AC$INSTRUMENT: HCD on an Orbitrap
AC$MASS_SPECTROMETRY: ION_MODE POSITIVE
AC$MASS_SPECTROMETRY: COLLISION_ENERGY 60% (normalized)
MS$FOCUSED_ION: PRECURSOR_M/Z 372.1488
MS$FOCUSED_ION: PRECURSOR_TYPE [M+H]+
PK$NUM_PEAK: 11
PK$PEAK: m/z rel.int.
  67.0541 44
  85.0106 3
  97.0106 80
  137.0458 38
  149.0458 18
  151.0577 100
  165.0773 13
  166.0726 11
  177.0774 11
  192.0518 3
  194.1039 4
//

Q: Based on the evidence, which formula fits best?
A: C18H21N5O2S
Q: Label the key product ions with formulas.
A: 151.0577 C9H11S+; 149.0458 C6H5N4O+; 137.0458 C5H5N4O+; 97.0106 C5H5S+; 67.0541 C5H7+
Q: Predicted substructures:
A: amide; thiophene
Q: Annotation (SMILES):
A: CCOc1nccn2c(CNC(=O)C3(c4cccs4)CCCC3)nnc12
